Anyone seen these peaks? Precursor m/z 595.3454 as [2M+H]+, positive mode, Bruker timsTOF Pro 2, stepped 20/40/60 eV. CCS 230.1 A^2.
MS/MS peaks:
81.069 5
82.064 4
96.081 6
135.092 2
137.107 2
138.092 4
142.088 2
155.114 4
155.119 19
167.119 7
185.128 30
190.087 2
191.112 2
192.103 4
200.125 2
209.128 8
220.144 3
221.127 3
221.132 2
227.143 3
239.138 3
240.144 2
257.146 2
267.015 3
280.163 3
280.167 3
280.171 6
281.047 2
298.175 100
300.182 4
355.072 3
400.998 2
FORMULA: C14H23N3O4
SMILES: CNC(=O)CC1(O)CCCN(C(=O)C2CN(C(C)=O)C2)C1
